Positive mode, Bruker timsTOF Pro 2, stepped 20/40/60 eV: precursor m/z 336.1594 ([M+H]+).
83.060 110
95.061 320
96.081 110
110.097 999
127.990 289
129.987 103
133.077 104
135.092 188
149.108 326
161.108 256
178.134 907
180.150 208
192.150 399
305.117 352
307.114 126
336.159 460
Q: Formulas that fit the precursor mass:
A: C8H24Cl2FN9 (+1.6 ppm), C16H22ClN5O (+2.5 ppm), C15H22N5O2P (+3.0 ppm), C11H22FN7O2S (-5.5 ppm); 43 CHNOPSFCl formulas within 10 ppm
Q: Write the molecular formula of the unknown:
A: C16H22ClN5O
Q: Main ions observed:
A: 192.150 C11H18N3+; 178.134 C10H16N3+; 110.097 C7H12N+
Q: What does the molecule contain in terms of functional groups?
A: amide, tertiary amine, piperidine, pyrazole, aryl chloride
Q: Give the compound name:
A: 4-chloro-N-{[(2R,3S)-1-methyl-2-(1-methyl-1H-pyrazol-5-yl)piperidin-3-yl]methyl}-1H-pyrrole-2-carboxamide
Q: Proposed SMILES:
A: [nH]1cc(Cl)cc1C(=O)NCC1CCCN(C)C1c1ccnn1C
